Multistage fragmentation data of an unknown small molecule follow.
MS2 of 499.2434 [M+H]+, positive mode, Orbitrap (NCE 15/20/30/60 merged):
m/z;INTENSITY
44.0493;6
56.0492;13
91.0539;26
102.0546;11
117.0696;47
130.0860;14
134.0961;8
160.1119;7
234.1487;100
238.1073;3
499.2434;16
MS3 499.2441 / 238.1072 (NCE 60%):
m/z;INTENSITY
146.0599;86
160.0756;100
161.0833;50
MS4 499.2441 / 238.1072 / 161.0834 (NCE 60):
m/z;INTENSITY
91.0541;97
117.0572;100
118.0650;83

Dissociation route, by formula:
C27H35N2O7+, minus C15H19NO3 gives C12H16NO4+, minus C2H5O3 gives C10H11NO+
FORMULA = C27H34N2O7
NAME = Moexipril
SMILES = CCOC(=O)C(CCc1ccccc1)NC(C)C(=O)N1Cc2cc(OC)c(OC)cc2CC1C(=O)O
